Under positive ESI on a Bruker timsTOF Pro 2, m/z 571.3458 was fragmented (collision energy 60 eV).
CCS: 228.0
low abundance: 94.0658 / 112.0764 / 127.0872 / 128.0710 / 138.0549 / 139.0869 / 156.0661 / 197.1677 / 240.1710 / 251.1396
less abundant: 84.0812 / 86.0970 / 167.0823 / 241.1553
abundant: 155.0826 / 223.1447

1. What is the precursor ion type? [2M+H]+
2. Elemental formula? C13H23N3O4
3. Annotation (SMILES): CC(C)CC(NC(=O)C1CCCN(C(N)=O)C1)C(=O)O
4. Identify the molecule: 2-[(1-carbamoylpiperidin-3-yl)formamido]-4-methylpentanoic acid
